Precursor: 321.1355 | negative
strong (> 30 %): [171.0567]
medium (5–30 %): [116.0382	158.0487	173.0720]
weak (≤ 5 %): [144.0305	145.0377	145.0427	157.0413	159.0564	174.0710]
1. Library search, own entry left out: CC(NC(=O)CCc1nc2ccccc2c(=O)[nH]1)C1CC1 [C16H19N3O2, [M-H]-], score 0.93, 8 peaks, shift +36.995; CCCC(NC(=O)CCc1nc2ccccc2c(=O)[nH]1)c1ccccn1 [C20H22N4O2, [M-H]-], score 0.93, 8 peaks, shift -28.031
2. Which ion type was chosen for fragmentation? [M-H]-
3. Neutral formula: C18H18N4O2
4. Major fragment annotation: 173.0720 C10H9N2O-, 171.0567 C10H7N2O-, 158.0487 C9H6N2O-, 116.0382 C7H4N2-
5. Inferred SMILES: CC(NC(=O)CCc1nc2ccccc2c(=O)[nH]1)c1ccccn1
6. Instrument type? Bruker timsTOF Pro 2
7. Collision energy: 60 eV
8. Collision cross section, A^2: 176.8
